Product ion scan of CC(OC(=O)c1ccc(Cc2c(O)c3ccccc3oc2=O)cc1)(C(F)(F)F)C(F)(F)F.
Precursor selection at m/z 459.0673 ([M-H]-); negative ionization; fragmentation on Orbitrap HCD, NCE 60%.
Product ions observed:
Strong: m/z 111.0062 [C3H2F3O-] / 295.0600 / 207.0810
Medium: m/z 68.9955 [CF3-] / 250.0628 / 223.0758 / 267.0654 / 249.0550 / 206.0731 / 195.0812 / 251.0705 / 221.0603 / 174.0320 [C10H6O3-] / 93.0344 [C6H5O-] / 179.0864
Weak: m/z 181.0094 [C4H3F6O-]
